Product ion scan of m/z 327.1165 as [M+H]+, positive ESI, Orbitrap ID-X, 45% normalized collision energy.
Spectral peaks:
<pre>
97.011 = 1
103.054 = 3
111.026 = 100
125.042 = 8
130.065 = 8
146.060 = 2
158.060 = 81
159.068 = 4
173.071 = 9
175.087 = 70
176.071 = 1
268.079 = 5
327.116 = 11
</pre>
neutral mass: 326.1089
formula: C18H18N2O2S
groups: amide, pyridine, furan, thiophene
smiles: Cc1ccsc1CCC(=O)NCc1cncc(-c2ccoc2)c1
